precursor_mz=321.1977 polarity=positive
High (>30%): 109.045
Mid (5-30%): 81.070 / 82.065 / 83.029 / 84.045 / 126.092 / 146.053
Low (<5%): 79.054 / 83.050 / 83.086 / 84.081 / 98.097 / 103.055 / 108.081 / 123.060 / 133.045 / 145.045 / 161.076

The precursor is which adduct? [M+H]+
Neutral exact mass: 320.1900
Candidate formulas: C11H25FN8S (-0.8 ppm), C18H25FN2O2 (+1.3 ppm), C15H26F2N2O3 (-2.3 ppm), C16H24F4N2 (+8.9 ppm), C14H21FN8 (+9.7 ppm); 18 CHNOPSFCl formulas within 10 ppm
Formula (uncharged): C18H25FN2O2
Which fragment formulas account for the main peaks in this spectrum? 161.076 C11H10F+, 146.053 C10H7F+, 126.092 C7H12NO+, 109.045 C7H6F+, 108.081 C7H10N+, 84.045 C4H6NO+, 82.065 C5H8N+, 81.070 C6H9+
Assigned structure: C(c1cccc(F)c1)C(C)CC(=O)NCC1CC(=O)NC(C)C1
Instrument: Bruker timsTOF Pro 2
CE: 60 eV
CCS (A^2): 172.5
